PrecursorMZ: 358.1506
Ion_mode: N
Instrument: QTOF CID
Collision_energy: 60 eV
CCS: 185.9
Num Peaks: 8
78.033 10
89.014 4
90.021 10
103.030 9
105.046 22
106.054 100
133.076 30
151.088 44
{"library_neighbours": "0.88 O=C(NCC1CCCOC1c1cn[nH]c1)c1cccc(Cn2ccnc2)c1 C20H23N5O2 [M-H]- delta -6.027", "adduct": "[M+HCOO]-", "neutral_mass": "313.1539", "candidate_formulas": "C16H24FNO2S (+3.9 ppm), C16H19N5O2 (-4.7 ppm), C11H25ClFN5S (+6.6 ppm); 25 CHNOPSFCl formulas within 10 ppm", "formula": "C16H19N5O2", "precursor_ion": "C17H20N5O4-", "fragments": "151.088 C8H11N2O-; 133.076 C8H9N2-; 106.054 C6H6N2-; 105.046 C6H5N2-; 78.033 C5H4N-", "groups": "amide; nitrile; pyrazole", "smiles": "Cn1c(C#N)ccc1C(=O)NCC1CCCOC1c1cn[nH]c1"}
